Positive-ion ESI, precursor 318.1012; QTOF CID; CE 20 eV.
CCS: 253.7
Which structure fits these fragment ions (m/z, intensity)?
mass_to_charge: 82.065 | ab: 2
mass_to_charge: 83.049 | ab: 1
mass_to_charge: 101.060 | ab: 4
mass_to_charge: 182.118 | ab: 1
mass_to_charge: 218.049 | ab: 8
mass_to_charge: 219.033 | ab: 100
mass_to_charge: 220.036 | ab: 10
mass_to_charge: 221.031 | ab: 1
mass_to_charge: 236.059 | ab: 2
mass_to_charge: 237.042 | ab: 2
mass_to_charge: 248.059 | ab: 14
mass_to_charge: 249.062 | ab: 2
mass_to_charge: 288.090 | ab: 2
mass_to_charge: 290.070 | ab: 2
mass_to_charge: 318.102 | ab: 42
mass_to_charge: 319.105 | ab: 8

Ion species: [M+H]+
Looking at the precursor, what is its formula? C16H17ClN3O2+
Identify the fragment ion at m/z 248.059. C12H11ClN3O+
Assigned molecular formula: C16H16ClN3O2
What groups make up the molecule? amide, benzene ring, pyrazole, aryl chloride
Enter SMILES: c1cc(Cl)cc(-n2nc(C(=O)N3CCC34COC4)cc2C)c1
